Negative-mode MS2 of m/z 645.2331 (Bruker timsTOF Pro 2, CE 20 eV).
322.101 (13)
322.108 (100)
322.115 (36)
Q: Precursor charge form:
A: [2M-H]-
Q: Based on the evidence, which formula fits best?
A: C16H21NO4S
